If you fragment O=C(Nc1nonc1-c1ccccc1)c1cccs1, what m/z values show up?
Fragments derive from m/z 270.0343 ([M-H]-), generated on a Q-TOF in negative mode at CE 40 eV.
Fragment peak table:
strong (>30%): 82.9955 150.9974
medium (5-30%): 94.9951
weak (<5%): 107.9904 123.0032 166.9929
Ion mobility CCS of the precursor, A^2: 168.1
